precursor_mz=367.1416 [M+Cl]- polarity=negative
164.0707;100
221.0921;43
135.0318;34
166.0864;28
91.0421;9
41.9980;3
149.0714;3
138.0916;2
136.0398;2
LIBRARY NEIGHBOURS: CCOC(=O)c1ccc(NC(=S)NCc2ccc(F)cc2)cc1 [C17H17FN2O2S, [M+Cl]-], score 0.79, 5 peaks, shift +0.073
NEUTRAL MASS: 332.1736
CANDIDATE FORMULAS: C13H24F4N2O3 (-0.3 ppm), C16H23F3N2O2 (+3.1 ppm), C18H24N2O4 (-4.2 ppm), C9H26FN6O4P (-4.6 ppm); 18 CHNOPSFCl formulas within 5 ppm
FORMULA: C18H24N2O4
FRAGMENTS: 221.0921 C11H13N2O3-, 166.0864 C9H12NO2-, 164.0707 C9H10NO2-, 91.0421 C6H5N-, 41.9980 CNO-
SMILES: CCOC(=O)c1cccc(NC(=O)CNC(=O)C2CCCCC2)c1
INSTRUMENT: Orbitrap ID-X
COLLISION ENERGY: NCE 60%
